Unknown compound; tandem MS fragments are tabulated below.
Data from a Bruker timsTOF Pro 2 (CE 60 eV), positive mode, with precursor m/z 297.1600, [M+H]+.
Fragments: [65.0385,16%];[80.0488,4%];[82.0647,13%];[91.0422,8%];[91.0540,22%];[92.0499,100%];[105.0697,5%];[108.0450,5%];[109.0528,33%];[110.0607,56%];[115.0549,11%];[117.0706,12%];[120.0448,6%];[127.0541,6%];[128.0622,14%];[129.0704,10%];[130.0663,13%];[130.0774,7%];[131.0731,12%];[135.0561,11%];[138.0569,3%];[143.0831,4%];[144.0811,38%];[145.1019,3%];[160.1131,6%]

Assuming [M+H]+, subtracting the adduct gives 297.1600 - 1.0073 = 296.1527 Da for the neutral.
Formula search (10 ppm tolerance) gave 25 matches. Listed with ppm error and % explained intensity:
C18H20N2O2 +0.8 ppm, 100%
C15H21FN2O3 -3.0 ppm, 99%
C13H21ClN6 +3.7 ppm, 84%
C11H17FN8O +6.0 ppm, 98%
Most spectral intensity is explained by C18H20N2O2; it sits at +0.8 ppm with RDBE 10.
Interpretation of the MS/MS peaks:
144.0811 C10H10N+, loss of C8H11NO2
110.0607 C6H8NO+, loss of C12H13NO
109.0528 C6H7NO+, loss of C12H14NO
92.0499 C6H6N+, loss of C12H15NO2
91.0540 C7H7+, loss of C11H14N2O2; benzyl/tropylium
Result: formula C18H20N2O2, SMILES Cc1cc(C(=O)N2Cc3ccccc3C(C)(C)C2)cc(O)n1
